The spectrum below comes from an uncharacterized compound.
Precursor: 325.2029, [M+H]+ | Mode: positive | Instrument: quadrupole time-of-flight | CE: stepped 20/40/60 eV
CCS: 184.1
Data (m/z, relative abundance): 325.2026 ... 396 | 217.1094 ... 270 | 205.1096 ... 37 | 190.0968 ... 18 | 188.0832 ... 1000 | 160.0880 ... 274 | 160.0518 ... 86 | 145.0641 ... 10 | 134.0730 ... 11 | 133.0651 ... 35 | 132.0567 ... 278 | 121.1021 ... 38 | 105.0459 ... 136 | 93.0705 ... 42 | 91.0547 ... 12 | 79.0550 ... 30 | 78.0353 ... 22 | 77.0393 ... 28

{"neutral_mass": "324.1950", "precursor_ion": "C19H25N4O+", "fragments": "217.1094 C11H13N4O+, 205.1096 C10H13N4O+, 188.0832 C10H10N3O+, 160.0880 C9H10N3+, 160.0518 C8H6N3O+, 132.0567 C7H6N3+, 121.1021 C9H13+, 93.0705 C7H9+", "formula": "C19H24N4O", "rdbe": "10", "groups": "amide, pyridine, pyrazole", "smiles": "CCn1ncc2cc(C(=O)N3CC4(CCC4)C3C3CC3)c(C)nc21"}
